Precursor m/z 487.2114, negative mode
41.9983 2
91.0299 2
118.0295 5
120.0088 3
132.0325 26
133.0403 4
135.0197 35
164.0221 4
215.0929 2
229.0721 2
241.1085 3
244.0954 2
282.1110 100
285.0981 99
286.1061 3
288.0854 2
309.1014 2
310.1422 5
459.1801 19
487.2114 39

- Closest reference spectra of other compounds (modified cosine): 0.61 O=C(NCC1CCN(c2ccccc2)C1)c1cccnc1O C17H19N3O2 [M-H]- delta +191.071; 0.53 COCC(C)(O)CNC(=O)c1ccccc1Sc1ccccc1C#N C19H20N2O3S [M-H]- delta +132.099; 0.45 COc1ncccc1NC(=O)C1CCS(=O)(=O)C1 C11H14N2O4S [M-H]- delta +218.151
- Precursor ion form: [M-H]-
- Which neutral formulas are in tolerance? C23H32N6O4S (-3.9 ppm), C21H26F2N10O2 (-4.4 ppm), C31H30F2O3 (+4.9 ppm); 121 CHNOPSFCl formulas within 5 ppm
- Which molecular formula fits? C23H32N6O4S
- Product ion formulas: 459.1801 C21H27N6O4S-
- Which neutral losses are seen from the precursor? C2H4 (ethylene) to 459.1801
- Diagnostic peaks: 41.9983 = cyanate
- Class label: Benzene and substituted derivatives / Benzenesulfonamides
- What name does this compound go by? 2-[2-ethoxy-5-(4-ethylpiperazin-1-yl)sulfonylphenyl]-5-methyl-7-propyl-1H-imidazo[5,1-f][1,2,4]triazin-4-one
- Canonical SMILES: CCCc1nc(C)c2c(=O)nc(-c3cc(S(=O)(=O)N4CCN(CC)CC4)ccc3OCC)[nH]n12
- Which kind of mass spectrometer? Orbitrap ID-X, MSn scans merged into one pseudo-MS2
- Energy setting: NCE 20/40/45/60 merged
